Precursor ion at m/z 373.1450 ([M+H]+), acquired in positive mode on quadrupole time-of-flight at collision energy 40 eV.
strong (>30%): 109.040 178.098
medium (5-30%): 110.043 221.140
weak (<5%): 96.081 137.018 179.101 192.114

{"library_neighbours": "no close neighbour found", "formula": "C17H20N6O2S", "precursor_ion": "C17H21N6O2S+", "fragments": "221.140 C11H17N4O+; 178.098 C9H12N3O+; 109.040 C5H5N2O+", "groups": "amide; tertiary amine; piperidine; thiophene; pyrazole", "smiles": "Cn1cc(C(=O)NC2CCN(Cc3nc(-c4ccsc4)no3)CC2)cn1", "name": "1-methyl-N-(1-{[3-(thiophen-3-yl)-1,2,4-oxadiazol-5-yl]methyl}piperidin-4-yl)-1H-pyrazole-4-carboxamide"}
